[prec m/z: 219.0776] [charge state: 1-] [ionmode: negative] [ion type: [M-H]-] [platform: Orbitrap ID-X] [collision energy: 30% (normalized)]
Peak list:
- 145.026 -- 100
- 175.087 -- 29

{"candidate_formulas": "C11H12N2O3 (+0.4 ppm), C9H14F2N2S (+1.4 ppm), C8H13FN2O4 (-4.8 ppm); 4 CHNOPSFCl formulas within 5 ppm", "formula": "C11H12N2O3"}
